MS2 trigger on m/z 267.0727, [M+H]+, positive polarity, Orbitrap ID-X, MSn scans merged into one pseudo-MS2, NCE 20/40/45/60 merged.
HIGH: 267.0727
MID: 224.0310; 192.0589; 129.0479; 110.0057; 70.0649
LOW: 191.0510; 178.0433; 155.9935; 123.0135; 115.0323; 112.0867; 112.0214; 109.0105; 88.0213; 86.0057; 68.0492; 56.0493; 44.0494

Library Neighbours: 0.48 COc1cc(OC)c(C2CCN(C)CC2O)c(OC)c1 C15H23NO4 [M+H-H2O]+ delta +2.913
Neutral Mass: 266.0660
Formula: C11H14N4S2
Fragments: 224.0310 C9H10N3S2+, 192.0589 C9H10N3S+, 129.0479 C5H9N2S+, 115.0323 C4H7N2S+, 112.0867 C5H10N3+, 110.0057 C5H4NS+, 109.0105 C6H5S+, 70.0649 C4H8N+
Groups: secondary amine; thioether; piperazine; thiophene
Name: ZERENEX ZXG007313
Smiles: c1csc(C2=NN=C(N3CCNCC3)SC2)c1
